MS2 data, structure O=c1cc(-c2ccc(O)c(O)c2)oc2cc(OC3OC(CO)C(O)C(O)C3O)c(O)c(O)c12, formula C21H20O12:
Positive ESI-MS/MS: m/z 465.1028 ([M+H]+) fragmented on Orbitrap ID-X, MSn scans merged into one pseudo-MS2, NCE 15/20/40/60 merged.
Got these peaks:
above 30% of base peak: 303.0500 | 5-30%: 95.0127 / 123.0076 / 135.0440 / 169.0131 / 465.1029 | below 5%: 89.0385 / 117.0334 / 137.0233 / 285.0395
